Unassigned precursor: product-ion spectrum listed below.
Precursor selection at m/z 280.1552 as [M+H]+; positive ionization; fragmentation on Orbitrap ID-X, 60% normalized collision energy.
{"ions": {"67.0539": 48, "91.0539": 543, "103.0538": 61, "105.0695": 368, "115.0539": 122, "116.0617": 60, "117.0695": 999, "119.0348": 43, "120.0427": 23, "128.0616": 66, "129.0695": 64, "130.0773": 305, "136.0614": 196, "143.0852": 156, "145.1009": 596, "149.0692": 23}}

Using [M+H]+, the arithmetic 280.1552 - 1.0073 gives 279.1479 Da for M.
The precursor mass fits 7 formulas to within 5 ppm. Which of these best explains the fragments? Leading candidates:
C8H21N7O2S +0.6 ppm, 1%
C16H17N5 -1.7 ppm, 100%
C15H21NO4 +3.1 ppm, 92%
Only C16H17N5 explains m/z 136.0614, assigning it to C5H6N5+; C15H21NO4 does not.
Selected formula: C16H17N5 (error -1.7 ppm, RDBE 11).
Subformula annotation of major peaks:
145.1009 C11H13+, loss of C5H5N5
143.0852 C11H11+, loss of C5H7N5
136.0614 C5H6N5+, loss of C11H12
130.0773 C10H10+, loss of C6H8N5
128.0616 C10H8+, loss of C6H10N5
117.0695 C9H9+, loss of C7H9N5
115.0539 C9H7+, loss of C7H11N5
105.0695 C8H9+, loss of C8H9N5
91.0539 C7H7+, loss of C9H11N5; benzyl/tropylium
Substructures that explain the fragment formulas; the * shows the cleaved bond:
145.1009 *CC1CCCc2ccccc21
143.0852 *CC1CCCc2ccccc21
136.0614 *Nc1ncnc2[nH]ncc12
130.0773 *C1CCCc2ccccc21
Hence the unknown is c1ccc2c(c1)CCCC2CNc1ncnc2[nH]ncc12, corresponding to C16H17N5.
